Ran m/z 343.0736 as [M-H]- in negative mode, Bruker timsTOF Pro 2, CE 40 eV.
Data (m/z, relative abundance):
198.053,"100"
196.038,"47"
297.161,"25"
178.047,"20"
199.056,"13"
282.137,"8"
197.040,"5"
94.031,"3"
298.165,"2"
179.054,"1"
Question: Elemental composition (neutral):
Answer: C15H15F3N2O2S
Question: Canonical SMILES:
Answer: Cn1c(C(=O)NC2CCS(=O)C2)cc2cc(C(F)(F)F)ccc21
